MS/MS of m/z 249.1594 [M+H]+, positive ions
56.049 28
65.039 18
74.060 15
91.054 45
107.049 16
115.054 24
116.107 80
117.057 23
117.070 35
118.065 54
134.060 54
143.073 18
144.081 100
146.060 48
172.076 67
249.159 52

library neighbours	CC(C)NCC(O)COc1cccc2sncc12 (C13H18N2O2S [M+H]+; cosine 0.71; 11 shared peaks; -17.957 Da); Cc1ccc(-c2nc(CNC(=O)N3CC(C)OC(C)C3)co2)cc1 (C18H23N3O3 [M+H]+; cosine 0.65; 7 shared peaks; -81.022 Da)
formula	C14H20N2O2
precursor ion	C14H21N2O2+
class	Indoles and derivatives / Indoles
smiles	CC(C)NCC(O)COc1cccc2[nH]ccc12
name	pindolol
instrument	Orbitrap ID-X, MSn scans merged into one pseudo-MS2
collision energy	merged NCE 20/30/40/60
